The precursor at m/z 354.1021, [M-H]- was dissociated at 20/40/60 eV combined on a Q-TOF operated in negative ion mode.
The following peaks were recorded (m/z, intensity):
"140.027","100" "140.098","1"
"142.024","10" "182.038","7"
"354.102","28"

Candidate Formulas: C19H18ClN3O2 (+1.8 ppm), C10H22F4N3O2PS (-3.6 ppm), C17H22FNO2S2 (+5.0 ppm), C12H14F5N5O2 (+7.4 ppm), C9H13F4N9O2 (-9.7 ppm); 85 CHNOPSFCl formulas within 10 ppm
Formula: C19H18ClN3O2
Fragments: 182.038 C9H9ClNO-, 140.027 C7H7ClN-
Smiles: c1(NC(=O)CCCc2nc(-c3ccccc3)no2)ccc(Cl)cc1C
